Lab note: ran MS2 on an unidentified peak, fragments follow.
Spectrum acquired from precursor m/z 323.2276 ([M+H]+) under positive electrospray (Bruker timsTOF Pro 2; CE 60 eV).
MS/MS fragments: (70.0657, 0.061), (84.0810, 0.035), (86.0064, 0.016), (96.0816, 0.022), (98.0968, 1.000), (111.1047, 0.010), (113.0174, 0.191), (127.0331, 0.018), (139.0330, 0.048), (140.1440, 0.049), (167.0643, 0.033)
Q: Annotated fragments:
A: 167.0643 C8H11N2S+; 140.1440 C9H18N+; 139.0330 C6H7N2S+; 113.0174 C4H5N2S+; 98.0968 C6H12N+; 84.0810 C5H10N+; 70.0657 C4H8N+
Q: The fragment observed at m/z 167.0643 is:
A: C8H11N2S+
Q: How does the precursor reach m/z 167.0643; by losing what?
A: C9H20N2
Q: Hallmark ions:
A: 84.0810 = tetrahydropyridinium (piperidine type)
Q: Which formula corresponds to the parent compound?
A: C17H30N4S
Q: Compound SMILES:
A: CC(CC1CCCCN1C)NC1CCN(c2nccs2)CC1
